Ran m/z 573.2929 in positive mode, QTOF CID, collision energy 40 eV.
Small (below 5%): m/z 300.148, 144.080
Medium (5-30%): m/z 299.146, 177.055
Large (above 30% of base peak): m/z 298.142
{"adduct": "[2M+Na]+", "neutral_mass": "275.1521", "formula": "C16H21NO3", "fragments": "298.142 C16H21NNaO3+", "smiles": "Cc1cccc(CNC(=O)C2CCCC(C(=O)O)C2)c1"}
